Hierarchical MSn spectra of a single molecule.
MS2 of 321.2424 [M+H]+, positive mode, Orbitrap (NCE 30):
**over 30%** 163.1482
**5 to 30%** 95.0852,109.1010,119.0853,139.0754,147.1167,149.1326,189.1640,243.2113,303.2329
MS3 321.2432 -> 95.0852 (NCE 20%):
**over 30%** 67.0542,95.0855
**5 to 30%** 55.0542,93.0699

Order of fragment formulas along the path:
C20H33O3+ -(C13H22O3)-> C7H11+
Q: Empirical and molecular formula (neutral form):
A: C20H32O3
Q: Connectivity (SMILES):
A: CC1=CCC2C(C)(C)CCCC2(C)C12CCC(C)(CC(=O)O)O2
Q: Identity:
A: Grindelic acid
